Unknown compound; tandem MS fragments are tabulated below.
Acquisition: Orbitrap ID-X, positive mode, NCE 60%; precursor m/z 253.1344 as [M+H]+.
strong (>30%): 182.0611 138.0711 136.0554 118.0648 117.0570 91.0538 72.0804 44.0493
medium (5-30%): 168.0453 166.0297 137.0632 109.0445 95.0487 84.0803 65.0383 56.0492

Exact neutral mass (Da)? 252.1274. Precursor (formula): C13H18FN2O2+. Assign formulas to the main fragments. 182.0611 C9H9FNO2+; 138.0711 C8H9FN+; 136.0554 C8H7FN+; 72.0804 C4H10N+; 44.0493 C2H6N+. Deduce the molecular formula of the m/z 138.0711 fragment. C8H9FN+. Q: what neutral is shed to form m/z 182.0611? C4H9N. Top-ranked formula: C13H17FN2O2. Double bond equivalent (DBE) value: 6. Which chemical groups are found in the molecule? carboxylic acid, tertiary amine, aniline nitrogen, benzene ring, piperazine, aryl fluoride. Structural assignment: CCN1CCN(c2ccc(C(=O)O)cc2F)CC1.
